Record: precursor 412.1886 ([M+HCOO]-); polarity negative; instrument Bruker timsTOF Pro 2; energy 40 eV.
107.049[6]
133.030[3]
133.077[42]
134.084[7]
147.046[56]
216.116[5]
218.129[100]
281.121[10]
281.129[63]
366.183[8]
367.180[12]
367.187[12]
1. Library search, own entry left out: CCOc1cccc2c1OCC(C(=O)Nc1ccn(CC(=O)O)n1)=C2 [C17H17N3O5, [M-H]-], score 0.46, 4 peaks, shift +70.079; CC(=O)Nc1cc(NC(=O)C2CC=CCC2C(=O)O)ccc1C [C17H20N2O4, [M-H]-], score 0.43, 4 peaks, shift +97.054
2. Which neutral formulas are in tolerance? C15H31Cl2N5O (-0.5 ppm), C21H25N3O3 (+2.2 ppm), C16H26ClN7O (+4.5 ppm), C19H24F3N3O (+8.9 ppm); 48 CHNOPSFCl formulas within 10 ppm
3. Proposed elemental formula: C21H25N3O3
4. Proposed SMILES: COc1cccc(CC(=O)N2CCc3ccc(NC(=O)CC(C)N)cc32)c1
